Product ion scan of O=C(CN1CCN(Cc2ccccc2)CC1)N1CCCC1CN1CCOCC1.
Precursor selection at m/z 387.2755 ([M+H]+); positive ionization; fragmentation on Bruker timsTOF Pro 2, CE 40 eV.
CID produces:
Ion m/z        INTENSITY %    label
--------------------------------------------
70.0656        6              C4H8N+
91.0551        18             C7H7+
98.0848        4              C5H10N2+
146.0974       14             C10H12N+
173.1076       7              C11H13N2+
189.1396       100            C12H17N2+
211.1452       33             C11H19N2O2+
